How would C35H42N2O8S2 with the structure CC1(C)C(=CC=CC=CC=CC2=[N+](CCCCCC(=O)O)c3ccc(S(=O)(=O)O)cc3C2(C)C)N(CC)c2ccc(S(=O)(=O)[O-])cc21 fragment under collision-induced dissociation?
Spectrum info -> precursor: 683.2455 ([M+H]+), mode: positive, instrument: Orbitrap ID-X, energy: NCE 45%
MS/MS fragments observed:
LARGE [above 30% of base peak]: [252.069 [C12H14NO3S+]	84.044	130.049	119.085 [C9H11+]	278.085]
MEDIUM [5-30%]: [338.106 [C16H20NO5S+]	105.069 [C8H9+]	69.069 [C5H9+]]
